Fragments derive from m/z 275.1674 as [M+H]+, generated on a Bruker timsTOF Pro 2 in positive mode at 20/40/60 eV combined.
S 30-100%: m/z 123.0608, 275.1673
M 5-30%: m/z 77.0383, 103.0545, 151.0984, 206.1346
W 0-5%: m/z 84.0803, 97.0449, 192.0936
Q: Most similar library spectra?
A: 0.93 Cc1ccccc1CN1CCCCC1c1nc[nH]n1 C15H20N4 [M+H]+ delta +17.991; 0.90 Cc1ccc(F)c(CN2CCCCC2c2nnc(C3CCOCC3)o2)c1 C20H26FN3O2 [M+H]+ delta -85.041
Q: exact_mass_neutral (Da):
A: 274.1594
Q: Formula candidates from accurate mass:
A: C14H26O3S (-0.5 ppm), C15H19FN4 (+2.7 ppm), C14H24ClFN2 (-3.9 ppm); 8 CHNOPSFCl formulas within 10 ppm
Q: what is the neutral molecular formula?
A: C15H19FN4
Q: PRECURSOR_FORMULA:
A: C15H20FN4+
Q: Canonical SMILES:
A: C(c1ccc(F)c(C)c1)N1CCCCC1c1nnc[nH]1
